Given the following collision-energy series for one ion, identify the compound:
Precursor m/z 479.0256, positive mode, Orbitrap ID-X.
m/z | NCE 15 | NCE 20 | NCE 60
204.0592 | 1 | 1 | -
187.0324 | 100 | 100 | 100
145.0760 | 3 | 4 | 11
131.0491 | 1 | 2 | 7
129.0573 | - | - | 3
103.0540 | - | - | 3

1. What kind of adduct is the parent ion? [M+H]+
2. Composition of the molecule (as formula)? C21H17Cl3N4OS
3. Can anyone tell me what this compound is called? salubrinal
4. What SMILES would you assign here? O=C(C=Cc1ccccc1)NC(NC(=S)Nc1cccc2cccnc12)C(Cl)(Cl)Cl
